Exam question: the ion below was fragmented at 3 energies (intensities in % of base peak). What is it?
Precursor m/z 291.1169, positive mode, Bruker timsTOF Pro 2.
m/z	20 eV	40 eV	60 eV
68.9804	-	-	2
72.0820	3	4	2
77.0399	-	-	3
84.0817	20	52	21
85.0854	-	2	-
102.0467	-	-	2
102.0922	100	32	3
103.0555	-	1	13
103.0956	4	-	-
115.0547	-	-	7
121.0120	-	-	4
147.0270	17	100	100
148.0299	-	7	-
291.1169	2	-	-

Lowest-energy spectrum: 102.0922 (C5H12NO+) on top. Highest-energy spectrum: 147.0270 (C9H7S+) on top.
Question: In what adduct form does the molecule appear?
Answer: [M+H]+
Question: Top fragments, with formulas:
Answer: 147.0270 C9H7S+; 102.0922 C5H12NO+; 84.0817 C5H10N+
Question: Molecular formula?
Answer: C15H18N2O2S
Question: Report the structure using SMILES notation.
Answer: O=C(NCc1cc2ccccc2s1)NC1(CCO)CC1
Question: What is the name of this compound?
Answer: 1-[(1-benzothiophen-2-yl)methyl]-3-[1-(2-hydroxyethyl)cyclopropyl]urea
